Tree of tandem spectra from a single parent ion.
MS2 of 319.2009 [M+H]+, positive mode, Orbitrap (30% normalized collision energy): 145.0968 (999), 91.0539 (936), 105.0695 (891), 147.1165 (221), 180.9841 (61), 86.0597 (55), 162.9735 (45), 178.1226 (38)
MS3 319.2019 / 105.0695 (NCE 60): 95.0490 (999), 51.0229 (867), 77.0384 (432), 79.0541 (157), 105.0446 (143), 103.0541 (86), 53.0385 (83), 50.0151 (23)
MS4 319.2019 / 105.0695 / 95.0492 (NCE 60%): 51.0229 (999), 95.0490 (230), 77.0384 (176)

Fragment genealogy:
C18H27N2O3+, minus C10H18N2O3 gives C8H9+
Formula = C18H26N2O3
Smiles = CNC(=O)C1CN(C(=O)C(Cc2ccccc2)C(C)C)CCO1
